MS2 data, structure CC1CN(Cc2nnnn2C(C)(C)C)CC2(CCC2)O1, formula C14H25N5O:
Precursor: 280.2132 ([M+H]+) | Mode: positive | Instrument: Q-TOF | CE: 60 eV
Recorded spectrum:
high [>30%]: 70.0658 82.0656 96.0814 114.0916 124.1125 126.0917 142.1231 154.1230. mid [5-30%]: 67.0549 84.0817 94.0653 110.0965.
